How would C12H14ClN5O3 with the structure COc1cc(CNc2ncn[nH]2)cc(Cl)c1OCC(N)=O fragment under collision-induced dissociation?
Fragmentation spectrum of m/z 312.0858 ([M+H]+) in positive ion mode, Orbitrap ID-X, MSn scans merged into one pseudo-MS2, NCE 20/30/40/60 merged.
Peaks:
large (> 30 %): 171.021 / 228.042
medium (5–30 %): 53.002 / 58.029 / 63.023 / 64.031 / 65.039 / 92.026 / 97.051 / 100.007 / 121.028 / 127.018 / 128.002 / 155.013 / 155.997 / 170.037 / 312.086
small (≤ 5 %): 43.029 / 77.039 / 216.042
